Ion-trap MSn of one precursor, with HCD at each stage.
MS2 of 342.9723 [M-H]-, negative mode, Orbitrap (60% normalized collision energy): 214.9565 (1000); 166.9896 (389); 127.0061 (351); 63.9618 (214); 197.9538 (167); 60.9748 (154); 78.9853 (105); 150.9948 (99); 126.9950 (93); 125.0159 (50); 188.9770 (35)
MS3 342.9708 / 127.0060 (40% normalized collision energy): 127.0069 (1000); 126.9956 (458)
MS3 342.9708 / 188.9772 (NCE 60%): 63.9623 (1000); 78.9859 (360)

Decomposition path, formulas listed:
C13H9Cl2N2O3S-, minus C8H5ClO3S gives C5H4ClN2-
{"formula": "C13H10Cl2N2O3S", "smiles": "O=C(CS(=O)(=O)c1ccc(Cl)cc1)Nc1ccc(Cl)cn1"}
